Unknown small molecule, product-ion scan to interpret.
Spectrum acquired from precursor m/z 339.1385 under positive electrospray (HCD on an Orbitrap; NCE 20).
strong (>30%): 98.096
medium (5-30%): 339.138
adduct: [M+H]+
neutral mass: 338.1314
precursor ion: C17H19N6S+
formula: C17H18N6S
rdbe: 12
groups: tertiary amine; benzene ring; indole; piperidine
smiles: c1ccc2[nH]c(-c3nn4c(CN5CCCCC5)nnc4s3)cc2c1
